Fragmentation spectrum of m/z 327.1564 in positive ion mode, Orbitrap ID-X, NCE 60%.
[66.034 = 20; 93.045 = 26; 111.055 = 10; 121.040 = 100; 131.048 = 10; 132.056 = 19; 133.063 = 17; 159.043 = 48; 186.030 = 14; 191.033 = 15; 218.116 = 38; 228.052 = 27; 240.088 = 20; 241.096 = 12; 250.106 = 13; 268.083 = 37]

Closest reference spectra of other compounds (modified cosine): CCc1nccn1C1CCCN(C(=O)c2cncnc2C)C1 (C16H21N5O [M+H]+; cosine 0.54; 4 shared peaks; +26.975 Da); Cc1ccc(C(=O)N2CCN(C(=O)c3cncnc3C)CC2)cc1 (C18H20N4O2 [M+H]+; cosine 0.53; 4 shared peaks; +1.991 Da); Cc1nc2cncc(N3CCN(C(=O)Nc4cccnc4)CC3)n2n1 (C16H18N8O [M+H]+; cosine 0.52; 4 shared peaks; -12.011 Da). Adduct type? [M+H]+. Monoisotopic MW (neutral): 326.1491. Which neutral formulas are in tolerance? C16H18N6O2 (0.0 ppm), C8H19F5N6O2 (+0.5 ppm), C13H27FN2O2S2 (-2.1 ppm), C13H24F2N2O3S (+4.8 ppm); 24 CHNOPSFCl formulas within 5 ppm. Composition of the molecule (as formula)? C16H18N6O2. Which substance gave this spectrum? 2-[7-(3-CYCLOPROPYL-1,2,4-OXADIAZOL-5-YL)-[1,2,4]TRIAZOLO[4,3-A]PYRIDIN-3-YL]-N-(PROPAN-2-YL)ACETAMIDE. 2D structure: CC(C)NC(=O)Cc1nnc2cc(-c3nc(C4CC4)no3)ccn12.
